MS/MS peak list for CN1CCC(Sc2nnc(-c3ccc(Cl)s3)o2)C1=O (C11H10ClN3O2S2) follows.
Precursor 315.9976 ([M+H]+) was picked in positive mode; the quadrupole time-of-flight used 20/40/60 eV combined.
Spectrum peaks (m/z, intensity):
72.044|3,73.011|11,98.060|32,102.037|12,130.033|100,142.960|22,173.038|6,184.957|6,186.973|5,315.998|29
Collision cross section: 166.0
